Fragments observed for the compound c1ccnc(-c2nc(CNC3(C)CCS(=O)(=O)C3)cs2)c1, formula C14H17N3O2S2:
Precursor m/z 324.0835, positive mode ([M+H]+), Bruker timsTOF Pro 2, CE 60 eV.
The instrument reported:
Big peaks, over 30%: 105.0453 / 175.0334 / 70.9956
Mid-size peaks, 5 to 30%: 78.0342 / 131.0616
